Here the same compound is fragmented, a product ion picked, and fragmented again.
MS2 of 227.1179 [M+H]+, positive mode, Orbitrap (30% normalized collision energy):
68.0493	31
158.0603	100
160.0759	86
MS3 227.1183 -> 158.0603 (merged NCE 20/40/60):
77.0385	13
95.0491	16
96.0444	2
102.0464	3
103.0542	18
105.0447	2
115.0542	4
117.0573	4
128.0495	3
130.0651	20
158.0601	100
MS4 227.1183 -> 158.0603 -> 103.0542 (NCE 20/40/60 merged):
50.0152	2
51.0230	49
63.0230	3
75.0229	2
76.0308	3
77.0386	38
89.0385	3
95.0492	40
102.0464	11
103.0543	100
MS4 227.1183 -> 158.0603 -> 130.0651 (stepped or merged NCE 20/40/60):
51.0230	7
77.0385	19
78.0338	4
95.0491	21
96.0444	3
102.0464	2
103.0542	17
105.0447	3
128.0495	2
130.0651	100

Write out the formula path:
C14H15N2O+ -(C4H7N)-> C10H8NO+ -(C2HNO)-> C8H7+
C14H15N2O+ -(C4H7N)-> C10H8NO+ -(CO)-> C9H8N+
formula: C14H14N2O
smiles: CN(CC#C)Cc1ccc(O)c2ncccc12
